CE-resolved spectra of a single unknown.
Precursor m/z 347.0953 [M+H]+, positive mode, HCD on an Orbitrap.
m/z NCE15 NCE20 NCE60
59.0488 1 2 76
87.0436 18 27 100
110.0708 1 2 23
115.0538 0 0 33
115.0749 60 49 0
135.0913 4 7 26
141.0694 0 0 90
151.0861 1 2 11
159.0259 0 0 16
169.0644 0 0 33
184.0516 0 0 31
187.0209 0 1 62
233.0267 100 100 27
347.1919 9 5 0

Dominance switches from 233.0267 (C12H9O3S+) to 87.0436 (C4H7O2+) across the collision energy range.
Fragment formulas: 233.0267 C12H9O3S+, 187.0209 C11H7OS+, 169.0644 C12H9O+, 141.0694 C11H9+, 115.0749 C6H11O2+, 115.0538 C9H7+, 87.0436 C4H7O2+, 59.0488 C3H7O+
Write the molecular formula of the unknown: C18H18O5S
Connectivity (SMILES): O=S1(=O)c2ccccc2-c2cccc(OC(C)(C)C(=O)OCC)c21
